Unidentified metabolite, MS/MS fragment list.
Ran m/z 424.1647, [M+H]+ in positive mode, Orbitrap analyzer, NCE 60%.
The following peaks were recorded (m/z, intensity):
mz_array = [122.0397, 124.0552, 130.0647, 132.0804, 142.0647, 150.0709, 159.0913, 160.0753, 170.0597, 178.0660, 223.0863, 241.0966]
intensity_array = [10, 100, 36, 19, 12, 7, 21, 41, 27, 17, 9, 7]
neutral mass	423.1594
precursor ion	C23H23FN3O4+
fragments	160.0753 C10H10NO+; 130.0647 C9H8N+; 124.0552 C7H7FN+
diagnostic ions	159.0913 = tryptophan immonium, 130.0647 = indolylmethyl (quinolinium)
formula	C23H22FN3O4
rdbe	14
class	Peptidomimetics / Hybrid peptides
groups	ester; amide; lactam; methoxy; benzene ring; indole; aryl fluoride
smiles	COC(=O)C(Cc1c[nH]c2ccccc12)NC(=O)C1CC(=O)N(c2ccccc2F)C1
name	EiM08-09419
